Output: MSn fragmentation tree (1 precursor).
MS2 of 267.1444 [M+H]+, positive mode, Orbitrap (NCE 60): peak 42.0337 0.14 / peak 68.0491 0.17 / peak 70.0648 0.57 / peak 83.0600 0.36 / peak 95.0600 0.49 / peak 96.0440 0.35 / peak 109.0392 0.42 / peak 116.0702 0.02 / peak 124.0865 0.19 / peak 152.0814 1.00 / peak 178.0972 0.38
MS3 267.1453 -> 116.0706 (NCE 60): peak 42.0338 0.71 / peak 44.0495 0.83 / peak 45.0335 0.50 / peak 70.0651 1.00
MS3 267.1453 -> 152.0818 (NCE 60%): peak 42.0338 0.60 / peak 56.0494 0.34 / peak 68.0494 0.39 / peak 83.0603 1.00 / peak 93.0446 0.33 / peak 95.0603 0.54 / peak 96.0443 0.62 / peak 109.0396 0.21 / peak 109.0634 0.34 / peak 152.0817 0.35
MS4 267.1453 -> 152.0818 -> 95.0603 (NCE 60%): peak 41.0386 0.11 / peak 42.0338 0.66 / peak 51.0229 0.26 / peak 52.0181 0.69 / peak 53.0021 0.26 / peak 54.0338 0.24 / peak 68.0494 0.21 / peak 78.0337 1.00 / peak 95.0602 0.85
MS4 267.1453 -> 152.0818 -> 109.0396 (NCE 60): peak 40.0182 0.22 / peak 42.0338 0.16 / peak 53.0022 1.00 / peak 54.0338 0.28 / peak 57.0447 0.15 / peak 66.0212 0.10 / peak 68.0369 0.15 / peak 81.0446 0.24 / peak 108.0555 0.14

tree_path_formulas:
C12H19N4O3+ -(C7H9N3O)-> C5H10NO2+
C12H19N4O3+ -(C5H9NO2)-> C7H10N3O+ -(C2H3NO)-> C5H7N2+
C12H19N4O3+ -(C5H9NO2)-> C7H10N3O+ -(C2H5N)-> C5H5N2O+
Formula	C12H18N4O3
Smiles	COc1ccnc(N2CCN(C(C)C(=O)O)CC2)n1
